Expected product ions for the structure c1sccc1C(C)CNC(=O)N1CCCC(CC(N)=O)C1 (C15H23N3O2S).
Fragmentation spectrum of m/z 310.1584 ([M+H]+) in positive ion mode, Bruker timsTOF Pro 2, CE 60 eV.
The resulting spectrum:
79.0540(25) [C6H7+]
80.0494(28) [C5H6N+]
81.0696(36) [C6H9+]
82.0652(18) [C5H8N+]
83.0492(19) [C5H7O+]
83.0724(10) [C5H9N+]
84.0807(31) [C5H10N+]
96.0808(11) [C6H10N+]
97.0104(30) [C5H5S+]
108.0807(31) [C7H10N+]
109.0649(17) [C7H9O+]
126.0917(100) [C7H12NO+]
Collision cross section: 168.4
